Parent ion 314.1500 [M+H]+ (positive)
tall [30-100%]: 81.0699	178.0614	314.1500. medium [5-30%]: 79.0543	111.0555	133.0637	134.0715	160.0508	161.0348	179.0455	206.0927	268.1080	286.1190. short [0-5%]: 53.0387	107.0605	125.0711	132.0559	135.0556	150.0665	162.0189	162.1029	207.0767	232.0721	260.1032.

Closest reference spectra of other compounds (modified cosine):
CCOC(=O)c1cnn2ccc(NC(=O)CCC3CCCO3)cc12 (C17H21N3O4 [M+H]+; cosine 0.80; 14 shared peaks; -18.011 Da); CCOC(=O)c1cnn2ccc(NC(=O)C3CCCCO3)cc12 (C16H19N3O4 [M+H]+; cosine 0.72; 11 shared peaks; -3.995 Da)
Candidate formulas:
C17H19N3O3 (+0.3 ppm), C15H21F2N3S (+1.0 ppm), C14H23ClF3NO (+2.2 ppm), C13H23F3NO2P (+2.8 ppm), C12H28ClN3S2 (+4.5 ppm); 17 CHNOPSFCl formulas within 5 ppm
What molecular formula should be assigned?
C17H19N3O3
Fragment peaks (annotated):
178.0614 C8H8N3O2+, 160.0508 C8H6N3O+, 81.0699 C6H9+
What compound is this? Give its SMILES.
CCOC(=O)c1cnn2ccc(NC(=O)C3CC=CCC3)cc12
MS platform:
Orbitrap ID-X
CE:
merged NCE 20/45/60
